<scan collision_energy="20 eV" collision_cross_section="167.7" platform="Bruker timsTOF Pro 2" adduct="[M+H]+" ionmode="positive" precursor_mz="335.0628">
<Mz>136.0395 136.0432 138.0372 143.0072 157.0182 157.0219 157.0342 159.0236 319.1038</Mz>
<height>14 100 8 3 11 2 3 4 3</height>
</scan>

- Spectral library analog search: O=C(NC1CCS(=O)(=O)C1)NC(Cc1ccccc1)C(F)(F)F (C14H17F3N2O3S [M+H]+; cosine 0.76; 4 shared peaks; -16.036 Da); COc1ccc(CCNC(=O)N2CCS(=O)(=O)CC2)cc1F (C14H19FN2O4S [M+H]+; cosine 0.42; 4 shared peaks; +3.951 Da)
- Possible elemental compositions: C13H16ClFN2O3S (+0.3 ppm), C15H4F2N8 (+8.5 ppm), C10H20ClO8P (-8.7 ppm); 108 CHNOPSFCl formulas within 10 ppm
- Formula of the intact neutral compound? C13H16ClFN2O3S
- Suggested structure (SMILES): O=C(NCCc1c(F)cccc1Cl)N1CCS(=O)(=O)CC1
